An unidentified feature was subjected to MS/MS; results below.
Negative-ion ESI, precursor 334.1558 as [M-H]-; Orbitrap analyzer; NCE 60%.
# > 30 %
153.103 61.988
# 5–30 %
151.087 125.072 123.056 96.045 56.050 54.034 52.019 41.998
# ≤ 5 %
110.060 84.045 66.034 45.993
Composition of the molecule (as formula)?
C17H22FN3O3
Top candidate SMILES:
COc1ccc(CNC(=O)N2CCCC2C(=O)NC2CC2)cc1F
